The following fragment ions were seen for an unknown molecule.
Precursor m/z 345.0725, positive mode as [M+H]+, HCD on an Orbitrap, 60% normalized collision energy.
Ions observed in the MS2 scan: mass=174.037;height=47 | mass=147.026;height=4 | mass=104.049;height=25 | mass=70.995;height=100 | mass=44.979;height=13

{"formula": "C17H16N2O2S2", "groups": "sulfonamide, benzene ring, thiazole", "smiles": "Cc1ccc(S(=O)(=O)NCc2csc(-c3ccccc3)n2)cc1"}
